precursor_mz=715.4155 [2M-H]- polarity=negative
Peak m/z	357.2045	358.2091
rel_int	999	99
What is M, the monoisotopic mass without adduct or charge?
358.2117
Molecular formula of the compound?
C18H26N6O2
Which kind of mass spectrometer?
Bruker timsTOF Pro 2
Which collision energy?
20 eV
Collision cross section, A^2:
265.9
